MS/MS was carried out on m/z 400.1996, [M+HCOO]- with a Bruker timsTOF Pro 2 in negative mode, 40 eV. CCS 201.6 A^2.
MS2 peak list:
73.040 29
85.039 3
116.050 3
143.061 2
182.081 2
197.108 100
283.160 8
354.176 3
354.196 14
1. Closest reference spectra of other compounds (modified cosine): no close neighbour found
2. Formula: C19H25N5O2
3. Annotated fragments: 354.196 C19H24N5O2-; 197.108 C13H13N2-; 73.040 C2H5N2O-
4. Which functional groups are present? amide; tertiary amine; benzene ring; piperidine; pyrazole
5. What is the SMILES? CCNC(=O)c1cn(-c2ccccc2)nc1C1CCCN(CC(N)=O)C1
6. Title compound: 3-[1-(carbamoylmethyl)piperidin-3-yl]-N-ethyl-1-phenyl-1H-pyrazole-4-carboxamide
